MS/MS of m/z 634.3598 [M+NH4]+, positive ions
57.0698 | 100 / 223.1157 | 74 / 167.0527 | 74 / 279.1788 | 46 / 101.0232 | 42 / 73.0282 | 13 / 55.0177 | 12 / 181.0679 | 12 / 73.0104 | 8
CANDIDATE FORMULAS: C26H46FN8O6P (-0.4 ppm), C35H52O5S2 (+0.6 ppm), C21H49N10O7PS (+2.6 ppm); 211 CHNOPSFCl formulas within 5 ppm
FORMULA: C35H52O5S2
FRAGMENTS: 279.1788 C17H27OS+, 223.1157 C13H19OS+, 101.0232 C4H5O3+, 73.0282 C3H5O2+, 57.0698 C4H9+
DIAGNOSTIC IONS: 57.0698 = butyl cation
RDBE: 10
SMILES: CC(C)(Sc1cc(C(C)(C)C)c(O)c(C(C)(C)C)c1)Sc1cc(C(C)(C)C)c(OC(=O)CCC(=O)O)c(C(C)(C)C)c1
NAME: Succinobucol
INSTRUMENT: Orbitrap ID-X
COLLISION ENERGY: 60% (normalized)
